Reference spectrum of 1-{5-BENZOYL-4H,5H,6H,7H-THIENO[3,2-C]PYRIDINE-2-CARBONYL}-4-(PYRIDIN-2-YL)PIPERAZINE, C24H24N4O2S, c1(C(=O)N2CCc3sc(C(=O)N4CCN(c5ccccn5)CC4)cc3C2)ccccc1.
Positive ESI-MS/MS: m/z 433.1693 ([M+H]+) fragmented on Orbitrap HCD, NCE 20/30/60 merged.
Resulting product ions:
(95.0487, 26)
(105.0330, 787)
(137.0051, 140)
(149.0050, 21)
(190.0974, 75)
(241.0316, 71)
(270.0584, 1000)
(433.1693, 407)
